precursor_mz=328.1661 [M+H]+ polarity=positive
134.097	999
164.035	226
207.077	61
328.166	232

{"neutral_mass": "327.1583", "candidate_formulas": "C18H21N3O3 (+1.6 ppm), C15H25ClF3NO (+3.5 ppm), C18H24ClF2N (+7.0 ppm); 36 CHNOPSFCl formulas within 10 ppm", "formula": "C18H21N3O3", "precursor_ion": "C18H22N3O3+", "rdbe": "10", "name": "5-({[2-(dimethylamino)phenyl]methyl}(methyl)carbamoyl)-6-methylpyridine-3-carboxylic acid", "smiles": "Cc1ncc(C(=O)O)cc1C(=O)N(C)Cc1ccccc1N(C)C", "instrument": "Bruker timsTOF Pro 2", "collision_energy": "20 eV", "ccs": "178.7"}
